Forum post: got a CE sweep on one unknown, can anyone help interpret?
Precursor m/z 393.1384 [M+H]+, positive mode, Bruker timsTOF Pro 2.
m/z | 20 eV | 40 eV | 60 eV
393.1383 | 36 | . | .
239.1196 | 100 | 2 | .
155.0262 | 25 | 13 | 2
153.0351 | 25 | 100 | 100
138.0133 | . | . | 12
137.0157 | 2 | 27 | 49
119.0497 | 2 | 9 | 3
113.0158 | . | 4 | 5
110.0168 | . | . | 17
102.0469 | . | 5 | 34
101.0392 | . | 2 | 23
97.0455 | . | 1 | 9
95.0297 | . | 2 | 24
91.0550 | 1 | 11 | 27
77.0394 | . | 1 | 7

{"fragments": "155.0262 C8H8ClO+, 153.0351 C8H6FO2+, 137.0157 C8H6Cl+, 102.0469 C8H6+, 95.0297 C6H4F+", "formula": "C20H22ClFN2O3", "smiles": "COc1ccc(F)cc1C(=O)N1CCN(C(CO)c2ccc(Cl)cc2)CC1", "name": "2-(4-chlorophenyl)-2-[4-(5-fluoro-2-methoxybenzoyl)piperazin-1-yl]ethan-1-ol"}
